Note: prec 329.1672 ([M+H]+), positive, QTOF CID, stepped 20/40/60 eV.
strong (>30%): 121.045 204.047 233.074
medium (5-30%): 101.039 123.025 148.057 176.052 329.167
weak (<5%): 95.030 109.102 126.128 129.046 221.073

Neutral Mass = 328.1587
Precursor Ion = C19H22FN2O2+
Fragments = 233.074 C12H10FN2O2+; 221.073 C11H10FN2O2+; 204.047 C11H7FNO2+; 176.052 C10H7FNO+; 148.057 C9H7FN+
Formula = C19H21FN2O2
Smiles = CC1(C)CN(C(=O)Cc2coc(-c3ccc(F)cc3)n2)C1C1CC1
